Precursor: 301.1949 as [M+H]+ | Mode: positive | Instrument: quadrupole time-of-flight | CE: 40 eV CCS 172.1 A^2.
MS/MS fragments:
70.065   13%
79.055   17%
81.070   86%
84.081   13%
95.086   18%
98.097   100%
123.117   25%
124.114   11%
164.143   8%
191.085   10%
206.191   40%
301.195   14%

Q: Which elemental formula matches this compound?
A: C15H28N2O2S
Q: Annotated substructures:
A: tertiary amine; sulfonamide; piperidine
Q: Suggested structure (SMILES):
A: CC1=CCCC(C)C1CN1CCC(NS(C)(=O)=O)CC1
